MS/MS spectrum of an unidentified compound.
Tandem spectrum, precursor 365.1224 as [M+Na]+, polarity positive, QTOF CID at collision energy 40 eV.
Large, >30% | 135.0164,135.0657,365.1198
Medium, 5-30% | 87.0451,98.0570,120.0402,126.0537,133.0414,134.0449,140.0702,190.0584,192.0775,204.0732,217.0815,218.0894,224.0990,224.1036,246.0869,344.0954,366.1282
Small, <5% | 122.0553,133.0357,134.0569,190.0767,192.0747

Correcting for [M+Na]+, the parent compound comes out at 365.1224 - 22.9892 = 342.1332 Da.
66 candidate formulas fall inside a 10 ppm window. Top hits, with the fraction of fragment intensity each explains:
C10H18N10O2S -0.9 ppm, 95%
C17H18N4O4 +1.1 ppm, 95%
C12H19ClN8O2 +3.6 ppm, 95%
C11H19N8O3P +4.1 ppm, 95%
C10H15FN10O3 +5.6 ppm, 95%
Coverage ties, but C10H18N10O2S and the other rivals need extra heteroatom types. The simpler C17H18N4O4 is right (+1.1 ppm; RDBE 11).
Given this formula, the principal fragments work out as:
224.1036 C10H14N3O3+, loss of C7H4NNaO
224.0990 C8H15N3NaO3+, loss of C9H3NO
218.0894 C9H13N3NaO2+, loss of C8H5NO2
204.0732 C8H11N3NaO2+, loss of C9H7NO2
192.0775 C9H10N3O2+, loss of C8H8NNaO2
190.0584 C7H9N3NaO2+, loss of C10H9NO2
135.0164 C4H4N2NaO2+, loss of C13H14N2O2
For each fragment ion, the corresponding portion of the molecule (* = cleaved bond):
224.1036 *C(C)C(=O)N1CCOC(c2nnc(C)o2)C1
190.0584 *N1CCOC(c2nnc(C)o2)C1
135.0164 *OC(*)c1nnc(C)o1
The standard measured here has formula C17H18N4O4 and structure Cc1nnc(C2CN(C(=O)C(C)Oc3ccccc3C#N)CCO2)o1.
